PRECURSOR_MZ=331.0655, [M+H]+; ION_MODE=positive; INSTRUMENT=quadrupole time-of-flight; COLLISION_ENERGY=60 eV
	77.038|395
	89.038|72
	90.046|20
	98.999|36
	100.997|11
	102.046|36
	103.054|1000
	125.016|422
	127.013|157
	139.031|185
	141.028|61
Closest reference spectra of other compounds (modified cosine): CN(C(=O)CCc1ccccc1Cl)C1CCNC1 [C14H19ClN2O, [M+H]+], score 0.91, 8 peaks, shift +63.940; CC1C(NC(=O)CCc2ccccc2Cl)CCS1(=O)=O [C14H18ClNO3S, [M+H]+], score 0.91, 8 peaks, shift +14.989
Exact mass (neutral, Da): 330.0583
From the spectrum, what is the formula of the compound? C14H13ClF2N2O3
Assign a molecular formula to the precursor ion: C14H14ClF2N2O3+
Major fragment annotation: 139.031 C8H8Cl+; 103.054 C8H7+; 102.046 C8H6+; 89.038 C7H5+; 77.038 C6H5+
Which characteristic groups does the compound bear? amide, benzene ring, aryl chloride
Canonical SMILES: Cc1onc(OC(F)F)c1NC(=O)CCc1ccccc1Cl
Any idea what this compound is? 3-(2-chlorophenyl)-N-[3-(difluoromethoxy)-5-methyl-1,2-oxazol-4-yl]propanamide
